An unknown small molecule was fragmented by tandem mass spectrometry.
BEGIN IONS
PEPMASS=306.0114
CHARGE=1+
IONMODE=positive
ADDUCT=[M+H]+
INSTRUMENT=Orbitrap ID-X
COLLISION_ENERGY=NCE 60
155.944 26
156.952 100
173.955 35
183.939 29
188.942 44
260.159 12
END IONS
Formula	C14H12BrNO2
Smiles	Cc1cccc(OC(=O)c2cncc(Br)c2)c1C
